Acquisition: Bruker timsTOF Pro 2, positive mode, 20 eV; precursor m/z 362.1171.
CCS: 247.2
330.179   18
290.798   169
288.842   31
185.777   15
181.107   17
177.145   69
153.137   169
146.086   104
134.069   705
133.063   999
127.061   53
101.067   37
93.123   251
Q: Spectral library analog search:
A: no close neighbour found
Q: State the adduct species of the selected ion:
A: [M+NH4]+
Q: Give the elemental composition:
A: C17H16N2O4S
Q: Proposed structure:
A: O=S(=O)(Cc1noc2ccccc12)NC1COc2ccccc2C1
